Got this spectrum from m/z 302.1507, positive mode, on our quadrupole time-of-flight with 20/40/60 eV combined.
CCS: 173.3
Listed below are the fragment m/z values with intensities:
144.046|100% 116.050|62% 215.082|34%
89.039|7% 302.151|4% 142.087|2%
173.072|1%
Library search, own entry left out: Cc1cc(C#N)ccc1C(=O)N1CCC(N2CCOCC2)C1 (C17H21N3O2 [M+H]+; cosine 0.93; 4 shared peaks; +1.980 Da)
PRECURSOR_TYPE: [M+H]+
Elemental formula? C16H19N3O3
Precursor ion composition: C16H20N3O3+
Label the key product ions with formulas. 215.082 C12H11N2O2+, 144.046 C9H6NO+, 116.050 C8H6N+
Any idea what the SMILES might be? c1(C(=O)NCCC(=O)N2CCOCC2)cccc2[nH]ccc12
Proper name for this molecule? N-[3-(morpholin-4-yl)-3-oxopropyl]-1H-indole-4-carboxamide
